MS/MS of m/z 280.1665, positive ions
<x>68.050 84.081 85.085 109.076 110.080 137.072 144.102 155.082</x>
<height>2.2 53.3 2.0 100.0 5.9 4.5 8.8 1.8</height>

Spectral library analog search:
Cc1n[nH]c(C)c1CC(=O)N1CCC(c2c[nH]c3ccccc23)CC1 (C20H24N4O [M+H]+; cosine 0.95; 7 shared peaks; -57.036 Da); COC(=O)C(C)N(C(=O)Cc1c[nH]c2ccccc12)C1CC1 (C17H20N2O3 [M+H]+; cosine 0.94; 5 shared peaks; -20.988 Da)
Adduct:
[M+H]+
Formula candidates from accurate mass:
C14H21N3O3 (+3.3 ppm), C9H22ClN7O (+6.4 ppm), C14H21F4N (-6.4 ppm); 12 CHNOPSFCl formulas within 10 ppm
Chemical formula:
C14H21N3O3
Peaks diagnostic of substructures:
84.081 = tetrahydropyridinium (piperidine type)
Name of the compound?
2-{1-[2-(3,5-dimethyl-1H-pyrazol-4-yl)acetyl]piperidin-2-yl}acetic acid
Inferred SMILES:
Cc1n[nH]c(C)c1CC(=O)N1CCCCC1CC(=O)O
Instrument:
Bruker timsTOF Pro 2
Energy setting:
40 eV
Collision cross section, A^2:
168.7
